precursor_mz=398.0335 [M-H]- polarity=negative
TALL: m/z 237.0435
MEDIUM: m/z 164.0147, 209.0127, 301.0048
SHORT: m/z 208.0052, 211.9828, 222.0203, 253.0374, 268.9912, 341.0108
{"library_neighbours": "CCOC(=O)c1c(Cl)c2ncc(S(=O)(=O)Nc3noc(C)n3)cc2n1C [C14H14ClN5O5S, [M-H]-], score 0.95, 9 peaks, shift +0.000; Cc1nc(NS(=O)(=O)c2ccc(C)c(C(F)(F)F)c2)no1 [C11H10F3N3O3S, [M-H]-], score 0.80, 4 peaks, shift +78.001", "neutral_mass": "399.0404", "formula": "C14H14ClN5O5S", "groups": "ester; sulfonamide; pyridine; aryl chloride", "smiles": "O=C(OCC)c1c(Cl)c2ncc(S(=O)(=O)Nc3nonc3C)cc2n1C", "name": "ethyl 3-chloro-1-methyl-6-[(4-methyl-1,2,5-oxadiazol-3-yl)sulfamoyl]-1H-pyrrolo[3,2-b]pyridine-2-carboxylate", "instrument": "Bruker timsTOF Pro 2", "collision_energy": "40 eV", "ccs": "190.9"}
